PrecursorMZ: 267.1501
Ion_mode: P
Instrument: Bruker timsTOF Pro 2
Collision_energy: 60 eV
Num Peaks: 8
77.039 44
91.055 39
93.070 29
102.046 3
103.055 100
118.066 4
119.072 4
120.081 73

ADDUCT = [M+H]+
FORMULA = C17H18N2O
RDBE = 10
GROUPS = amide; primary amine; benzene ring
SMILES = c1cccc(CC(N)C(=O)N2Cc3ccccc3C2)c1
